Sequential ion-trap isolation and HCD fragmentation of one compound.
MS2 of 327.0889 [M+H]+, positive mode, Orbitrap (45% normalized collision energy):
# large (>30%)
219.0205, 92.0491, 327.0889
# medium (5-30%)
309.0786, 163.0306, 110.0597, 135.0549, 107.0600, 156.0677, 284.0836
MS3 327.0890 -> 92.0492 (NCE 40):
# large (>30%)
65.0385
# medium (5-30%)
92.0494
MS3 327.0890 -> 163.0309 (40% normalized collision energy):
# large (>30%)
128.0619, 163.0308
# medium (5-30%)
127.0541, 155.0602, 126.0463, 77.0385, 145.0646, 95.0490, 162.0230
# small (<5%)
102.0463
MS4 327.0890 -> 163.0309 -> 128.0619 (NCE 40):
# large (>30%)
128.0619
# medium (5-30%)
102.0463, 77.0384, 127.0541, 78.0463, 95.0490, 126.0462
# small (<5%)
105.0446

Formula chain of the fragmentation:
C18H16ClN2O2+ -(C12H10ClNO2)-> C6H6N+
C18H16ClN2O2+ -(C8H8N2O2)-> C10H8Cl+ -(Cl)-> C10H8+
{"formula": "C18H15ClN2O2", "smiles": "Cc1ccc(-c2ccc(C(=O)NCc3cccnc3)o2)cc1Cl"}
